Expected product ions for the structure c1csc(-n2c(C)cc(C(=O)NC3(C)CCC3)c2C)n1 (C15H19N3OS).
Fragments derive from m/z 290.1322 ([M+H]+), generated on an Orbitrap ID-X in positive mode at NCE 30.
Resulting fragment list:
strong (>30%): 205.043 [C10H9N2OS+] 179.064 [C9H11N2S+]
medium (5-30%): 222.070 [C10H12N3OS+] 69.069 [C5H9+]
weak (<5%): 290.133 [C15H20N3OS+] 94.065 [C6H8N+]
